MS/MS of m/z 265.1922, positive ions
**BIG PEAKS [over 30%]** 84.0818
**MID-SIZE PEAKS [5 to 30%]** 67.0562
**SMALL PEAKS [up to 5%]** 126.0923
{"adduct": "[M+H]+", "formula": "C15H24N2O2", "smiles": "CCNC(=O)CC1CCCCN1C(=O)C1CC=CC1", "name": "2-[1-(cyclopent-3-ene-1-carbonyl)piperidin-2-yl]-N-ethylacetamide", "instrument": "Bruker timsTOF Pro 2", "collision_energy": "60 eV", "ccs": "163.5"}
